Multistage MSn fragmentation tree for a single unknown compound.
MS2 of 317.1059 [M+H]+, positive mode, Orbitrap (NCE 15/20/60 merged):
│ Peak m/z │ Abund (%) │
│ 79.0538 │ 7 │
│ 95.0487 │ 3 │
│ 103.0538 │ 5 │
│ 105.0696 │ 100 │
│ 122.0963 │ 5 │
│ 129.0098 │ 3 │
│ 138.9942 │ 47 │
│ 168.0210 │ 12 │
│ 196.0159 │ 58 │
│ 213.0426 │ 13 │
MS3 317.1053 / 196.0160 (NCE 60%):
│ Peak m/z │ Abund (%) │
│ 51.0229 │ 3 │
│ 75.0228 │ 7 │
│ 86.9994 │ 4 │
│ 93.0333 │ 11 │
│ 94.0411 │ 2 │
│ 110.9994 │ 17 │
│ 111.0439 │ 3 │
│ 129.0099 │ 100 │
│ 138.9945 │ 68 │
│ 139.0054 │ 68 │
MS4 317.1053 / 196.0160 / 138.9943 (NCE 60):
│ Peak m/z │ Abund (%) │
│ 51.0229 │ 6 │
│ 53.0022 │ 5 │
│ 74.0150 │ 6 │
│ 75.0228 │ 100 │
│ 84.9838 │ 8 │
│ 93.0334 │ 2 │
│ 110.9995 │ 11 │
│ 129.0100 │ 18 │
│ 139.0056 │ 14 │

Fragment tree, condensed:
C17H18ClN2O2+, minus C8H11N gives C9H7ClNO2+, minus C2H3NO gives C7H4ClO+
FORMULA	C17H17ClN2O2
SMILES	CC(NC(=O)CNC(=O)c1cccc(Cl)c1)c1ccccc1
